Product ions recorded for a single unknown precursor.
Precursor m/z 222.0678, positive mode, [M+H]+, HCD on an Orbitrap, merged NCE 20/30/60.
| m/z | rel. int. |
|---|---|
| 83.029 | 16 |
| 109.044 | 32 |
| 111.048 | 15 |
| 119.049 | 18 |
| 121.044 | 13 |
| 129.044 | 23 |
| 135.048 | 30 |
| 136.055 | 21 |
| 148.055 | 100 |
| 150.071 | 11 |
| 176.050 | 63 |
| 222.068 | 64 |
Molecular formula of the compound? C10H8FN3O2. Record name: 1-(3-fluoro-5-methylphenyl)-1H-1,2,3-triazole-4-carboxylic acid. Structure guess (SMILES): Cc1cc(F)cc(-n2cc(C(=O)O)nn2)c1.
